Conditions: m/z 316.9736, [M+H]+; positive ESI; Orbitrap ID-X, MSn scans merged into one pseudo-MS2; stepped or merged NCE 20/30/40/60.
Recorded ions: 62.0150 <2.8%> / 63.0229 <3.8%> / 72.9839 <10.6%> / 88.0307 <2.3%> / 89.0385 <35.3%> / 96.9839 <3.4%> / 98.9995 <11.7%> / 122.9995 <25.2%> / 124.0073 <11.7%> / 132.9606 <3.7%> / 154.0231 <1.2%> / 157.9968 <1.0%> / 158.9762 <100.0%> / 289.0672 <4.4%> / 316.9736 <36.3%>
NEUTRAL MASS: 315.9662
PRECURSOR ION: C12H11Cl2N2S2+
FRAGMENTS: 158.9762 C7H5Cl2+; 124.0073 C7H5Cl+; 122.9995 C7H4Cl+; 89.0385 C7H5+
FORMULA: C12H10Cl2N2S2
RDBE: 8
GROUPS: thioether, benzene ring, pyrimidine, aryl chloride
SMILES: CSc1nccc(SCc2ccc(Cl)cc2Cl)n1
